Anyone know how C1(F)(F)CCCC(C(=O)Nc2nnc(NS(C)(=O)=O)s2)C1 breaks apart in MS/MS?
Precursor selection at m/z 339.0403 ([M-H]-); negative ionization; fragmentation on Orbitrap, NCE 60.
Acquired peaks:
+++ 30-100%: 115.0082 [C2H3N4S-] | ++ 5-30%: 57.9753 72.9863 114.0004 118.9919 167.0625 183.0120 187.0687 | + 0-5%: 41.0142 71.9785 87.9734 192.9852 [C3H5N4O2S2-]
